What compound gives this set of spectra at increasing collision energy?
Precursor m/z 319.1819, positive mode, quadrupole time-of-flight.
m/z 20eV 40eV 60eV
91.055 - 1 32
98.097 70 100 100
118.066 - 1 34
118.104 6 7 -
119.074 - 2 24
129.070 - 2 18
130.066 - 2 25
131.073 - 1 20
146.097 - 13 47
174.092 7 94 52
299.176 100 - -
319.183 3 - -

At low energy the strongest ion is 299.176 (C18H23N2O2+), but at high energy 98.097 (C6H12N+) outgrows it.
Which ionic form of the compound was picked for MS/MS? [M+H]+
Fragment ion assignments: 299.176 C18H23N2O2+, 146.097 C7H13FNO+, 131.073 C9H9N+, 130.066 C6H9FNO+, 129.070 C7H10FO+, 119.074 C5H10FNO+, 118.066 C8H8N+, 98.097 C6H12N+
Give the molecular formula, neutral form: C18H23FN2O2
Output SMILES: FC1(C)CCCN(C(=O)Cc2cccc(N3CCCC3=O)c2)C1
